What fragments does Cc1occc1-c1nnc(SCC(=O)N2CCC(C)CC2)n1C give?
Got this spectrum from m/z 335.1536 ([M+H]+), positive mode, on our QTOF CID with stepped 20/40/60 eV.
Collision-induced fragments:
peakList = [(93.045, 43), (106.029, 78), (107.037, 281), (108.045, 147, "C6H6NO+"), (135.055, 574), (208.054, 636, "C9H10N3OS+"), (236.050, 1000, "C10H10N3O2S+")]
CCS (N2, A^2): 256.8
